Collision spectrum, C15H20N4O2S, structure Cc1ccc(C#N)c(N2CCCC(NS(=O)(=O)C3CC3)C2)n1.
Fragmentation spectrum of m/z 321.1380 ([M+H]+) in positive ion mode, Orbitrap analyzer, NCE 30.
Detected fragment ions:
over 30%:
200.1183 [C12H14N3+]
5 to 30%:
321.1381 [C15H21N4O2S+] 172.0870 [C10H10N3+] 146.0712 [C8H8N3+]
up to 5%:
183.0918 [C12H11N2+]
